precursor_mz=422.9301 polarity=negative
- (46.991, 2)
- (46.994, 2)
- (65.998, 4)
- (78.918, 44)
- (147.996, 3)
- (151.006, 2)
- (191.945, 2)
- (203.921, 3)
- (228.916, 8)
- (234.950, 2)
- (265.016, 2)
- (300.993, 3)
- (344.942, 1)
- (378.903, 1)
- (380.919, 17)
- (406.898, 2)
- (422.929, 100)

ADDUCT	[M-H]-
NEUTRAL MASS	423.9381
FORMULA	C17H11BrCl2N2O2
SMILES	CC(=O)c1c(Nc2ccc(Cl)cc2)[nH]c2c(Br)ccc(Cl)c2c1=O
INSTRUMENT	Orbitrap ID-X
COLLISION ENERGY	NCE 20/45/60 merged
